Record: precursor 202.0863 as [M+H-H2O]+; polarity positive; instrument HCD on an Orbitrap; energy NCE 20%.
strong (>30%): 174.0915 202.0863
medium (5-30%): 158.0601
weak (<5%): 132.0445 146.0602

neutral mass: 219.0895
formula: C12H13NO3
precursor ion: C12H12NO2+
fragments: 174.0915 C11H12NO+, 158.0601 C10H8NO+, 146.0602 C9H8NO+, 132.0445 C8H6NO+
smiles: c1ccc2c(c1)CC(CCC(=O)O)C(=O)N2
